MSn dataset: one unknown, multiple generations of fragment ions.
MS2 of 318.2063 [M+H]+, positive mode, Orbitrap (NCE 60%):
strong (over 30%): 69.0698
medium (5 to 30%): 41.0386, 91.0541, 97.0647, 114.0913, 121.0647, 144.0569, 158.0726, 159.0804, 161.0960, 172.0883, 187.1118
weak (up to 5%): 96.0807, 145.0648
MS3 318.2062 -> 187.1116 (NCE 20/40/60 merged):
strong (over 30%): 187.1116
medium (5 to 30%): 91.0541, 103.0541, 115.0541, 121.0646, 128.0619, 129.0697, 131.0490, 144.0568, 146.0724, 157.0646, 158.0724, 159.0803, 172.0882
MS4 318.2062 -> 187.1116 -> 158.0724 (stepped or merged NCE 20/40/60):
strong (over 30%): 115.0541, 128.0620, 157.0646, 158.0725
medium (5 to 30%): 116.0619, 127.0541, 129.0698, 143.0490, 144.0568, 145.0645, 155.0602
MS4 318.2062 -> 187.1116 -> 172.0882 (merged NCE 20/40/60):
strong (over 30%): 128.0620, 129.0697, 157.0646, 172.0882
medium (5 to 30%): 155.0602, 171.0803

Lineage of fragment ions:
C19H28NO3+ -(C6H13NO2)-> C13H15O+ -(C2H5)-> C11H10O+
C19H28NO3+ -(C6H13NO2)-> C13H15O+ -(CH3)-> C12H12O+
1. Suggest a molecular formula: C19H27NO3
2. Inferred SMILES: COc1ccccc1C1(CNC(=O)C2CCCC2)CCOCC1
